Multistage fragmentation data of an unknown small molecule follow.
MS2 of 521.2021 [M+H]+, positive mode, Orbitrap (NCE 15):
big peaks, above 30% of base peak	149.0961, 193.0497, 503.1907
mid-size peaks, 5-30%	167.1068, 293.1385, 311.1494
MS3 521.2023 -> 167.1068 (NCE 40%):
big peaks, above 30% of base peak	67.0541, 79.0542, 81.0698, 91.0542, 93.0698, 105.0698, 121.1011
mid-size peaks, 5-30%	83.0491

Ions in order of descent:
C26H33O11+ -(C16H18O9)-> C10H15O2+
Question: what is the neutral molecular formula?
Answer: C26H32O11
Question: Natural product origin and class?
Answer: Polyketides > Chromanes
Question: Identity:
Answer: cypellocarpin C
Question: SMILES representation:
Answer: Cc1cc(=O)c2c(O)cc(OC3OC(COC(=O)C4=CCC(C(C)(C)O)CC4)C(O)C(O)C3O)cc2o1
Question: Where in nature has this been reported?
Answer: Eucalyptus cypellocarpa, Eucalyptus camaldulensis, Eucalyptus globulus
